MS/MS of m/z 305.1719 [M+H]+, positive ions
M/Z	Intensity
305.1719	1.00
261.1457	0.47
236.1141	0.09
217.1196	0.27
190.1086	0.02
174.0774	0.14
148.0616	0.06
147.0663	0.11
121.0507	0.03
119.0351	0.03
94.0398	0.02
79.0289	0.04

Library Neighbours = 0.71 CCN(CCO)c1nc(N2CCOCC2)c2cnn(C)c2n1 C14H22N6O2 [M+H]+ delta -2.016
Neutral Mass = 304.1648
Candidate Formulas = C14H20N6O2 (-0.5 ppm), C9H21ClN10 (+2.3 ppm), C13H24N2O6 (+3.9 ppm), C19H25FS (-4.9 ppm); 11 CHNOPSFCl formulas within 5 ppm
Formula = C14H20N6O2
Precursor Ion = C14H21N6O2+
Rdbe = 8
Smiles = Cn1ncc2c(N3CCOCC3)nc(N3CCOCC3)nc21
Instrument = Orbitrap ID-X, MSn scans merged into one pseudo-MS2
Collision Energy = stepped or merged NCE 20/40/60
